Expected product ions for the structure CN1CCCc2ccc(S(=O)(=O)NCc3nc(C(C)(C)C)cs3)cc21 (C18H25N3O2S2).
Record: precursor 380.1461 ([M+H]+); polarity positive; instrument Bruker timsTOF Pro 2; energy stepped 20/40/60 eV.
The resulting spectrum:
tall (> 30 %) | 380.147 [C18H26N3O2S2+] 154.069 [C8H12NS+] 146.097 [C10H12N+]
medium (5–30 %) | 299.158 113.043 99.027 131.073 [C9H9N+] 118.066 [C8H8N+]
